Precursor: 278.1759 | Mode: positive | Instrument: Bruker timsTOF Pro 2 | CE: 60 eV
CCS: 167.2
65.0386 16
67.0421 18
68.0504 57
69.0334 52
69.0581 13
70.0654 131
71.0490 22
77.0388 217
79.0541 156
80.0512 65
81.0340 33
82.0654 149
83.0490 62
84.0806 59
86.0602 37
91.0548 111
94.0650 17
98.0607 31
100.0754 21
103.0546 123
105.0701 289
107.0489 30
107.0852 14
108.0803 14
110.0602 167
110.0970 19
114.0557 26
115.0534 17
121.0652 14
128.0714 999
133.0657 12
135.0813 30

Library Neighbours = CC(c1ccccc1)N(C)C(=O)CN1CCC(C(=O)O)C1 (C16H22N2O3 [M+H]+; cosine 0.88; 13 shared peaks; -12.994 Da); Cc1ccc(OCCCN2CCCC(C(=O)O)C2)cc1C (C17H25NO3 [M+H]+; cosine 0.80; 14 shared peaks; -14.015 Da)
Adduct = [M+H]+
Neutral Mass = 277.1678
Candidate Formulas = C16H23NO3 (+3.0 ppm), C14H25F2NS (+3.8 ppm), C10H24N5O2P (+6.7 ppm), C13H27NO3S (-9.2 ppm); 9 CHNOPSFCl formulas within 10 ppm
Formula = C16H23NO3
Fragments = 128.0714 C6H10NO2+, 110.0602 C6H8NO+, 105.0701 C8H9+, 103.0546 C8H7+, 82.0654 C5H8N+, 79.0541 C6H7+, 77.0388 C6H5+, 70.0654 C4H8N+
Diagnostic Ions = 77.0388 = phenyl, 70.0654 = pyrrolinium (proline/pyrrolidine immonium)
Smiles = Cc1ccc(C)c(OCCCN2CCC(C(=O)O)C2)c1
